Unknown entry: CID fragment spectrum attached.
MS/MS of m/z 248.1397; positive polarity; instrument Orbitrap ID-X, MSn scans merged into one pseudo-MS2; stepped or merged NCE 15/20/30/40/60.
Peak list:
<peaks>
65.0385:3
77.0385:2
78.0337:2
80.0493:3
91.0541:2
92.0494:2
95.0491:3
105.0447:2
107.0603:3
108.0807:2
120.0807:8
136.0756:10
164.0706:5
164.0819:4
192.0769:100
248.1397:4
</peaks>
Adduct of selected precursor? [M+H]+. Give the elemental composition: C13H17N3O2. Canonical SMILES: Cc1cc(C(=O)O)c2c(C)nn(C(C)(C)C)c2n1.
